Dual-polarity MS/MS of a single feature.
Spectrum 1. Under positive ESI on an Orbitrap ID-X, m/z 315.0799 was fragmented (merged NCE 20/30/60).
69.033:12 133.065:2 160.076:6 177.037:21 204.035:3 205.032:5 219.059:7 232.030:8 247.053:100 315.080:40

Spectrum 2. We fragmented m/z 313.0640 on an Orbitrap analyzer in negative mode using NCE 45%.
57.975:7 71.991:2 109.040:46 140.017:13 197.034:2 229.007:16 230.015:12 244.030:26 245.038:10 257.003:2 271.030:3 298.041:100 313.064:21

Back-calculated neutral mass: 314.0726 from 315.0799 as [M+H]+, 314.0713 from 313.0640 as [M-H]-.
1. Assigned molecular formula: C16H14N2O3S
2. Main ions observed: from the [M+H]+ precursor, 247.053 C12H11N2O2S+; 232.030 C11H8N2O2S+; 219.059 C11H11N2OS+; 204.035 C10H8N2OS+; 69.033 C4H5O+
3. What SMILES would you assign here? COc1ccc2oc(-c3csc(NC(=O)C4CC4)n3)cc2c1
